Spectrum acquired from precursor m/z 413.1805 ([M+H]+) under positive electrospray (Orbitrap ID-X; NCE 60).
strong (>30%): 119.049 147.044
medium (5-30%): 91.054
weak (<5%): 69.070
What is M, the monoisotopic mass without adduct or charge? 412.1733
Which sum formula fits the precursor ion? C20H29O9+
Annotated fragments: 147.044 C9H7O2+; 119.049 C8H7O+; 91.054 C7H7+
Q: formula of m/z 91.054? C7H7+
Interpret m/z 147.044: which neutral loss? C11H22O7
Notable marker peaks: 147.044 = coumaroyl acylium; 91.054 = benzyl/tropylium
Which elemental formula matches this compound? C20H28O9
Double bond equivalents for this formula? 7
Compound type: Lipids and lipid-like molecules > Fatty Acyls > Fatty acyl glycosides
Pathway/superclass/class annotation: Shikimates and Phenylpropanoids; Phenylpropanoids (C6-C3); Cinnamic acids and derivatives
Substructures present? ester, phenol, alcohol, glycoside, benzene ring
Top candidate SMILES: CC(CC(C)OC1OC(CO)C(O)C(O)C1O)OC(=O)C=Cc1ccc(O)cc1
